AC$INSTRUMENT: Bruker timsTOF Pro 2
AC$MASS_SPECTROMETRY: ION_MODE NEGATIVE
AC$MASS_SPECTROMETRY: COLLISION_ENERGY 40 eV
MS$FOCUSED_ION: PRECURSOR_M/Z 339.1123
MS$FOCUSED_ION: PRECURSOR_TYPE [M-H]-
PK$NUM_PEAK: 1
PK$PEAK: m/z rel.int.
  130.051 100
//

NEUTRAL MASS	340.1190
CANDIDATE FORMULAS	C13H24O8S (+1.1 ppm), C16H21ClN2O4 (+1.7 ppm), C20H15F3N2 (+2.5 ppm), C18H12N8 (+3.2 ppm), C17H16N4O4 (+7.1 ppm); 69 CHNOPSFCl formulas within 10 ppm
FORMULA	C16H21ClN2O4
FRAGMENTS	130.051 C5H8NO3-
SMILES	CC(C)C(NC(=O)N1CCOC(C(=O)O)C1)c1ccc(Cl)cc1
